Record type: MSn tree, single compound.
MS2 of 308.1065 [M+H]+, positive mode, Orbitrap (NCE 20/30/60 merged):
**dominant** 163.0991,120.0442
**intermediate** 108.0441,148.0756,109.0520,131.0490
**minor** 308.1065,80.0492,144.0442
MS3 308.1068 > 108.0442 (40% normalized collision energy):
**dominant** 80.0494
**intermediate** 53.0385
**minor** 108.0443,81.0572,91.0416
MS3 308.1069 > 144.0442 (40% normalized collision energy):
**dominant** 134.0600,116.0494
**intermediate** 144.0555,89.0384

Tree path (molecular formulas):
C14H18N3O3S+ -(C8H12N2O2S)-> C6H6NO+
C14H18N3O3S+ -(C5H12N2O2S)-> C9H6NO+
FORMULA: C14H17N3O3S
NAME: 2-ethyl-4-[(1-methyl-1H-imidazol-4-yl)sulfonyl]-3,4-dihydro-2H-1,4-benzoxazine
SMILES: CCC1CN(S(=O)(=O)c2cn(C)cn2)c2ccccc2O1
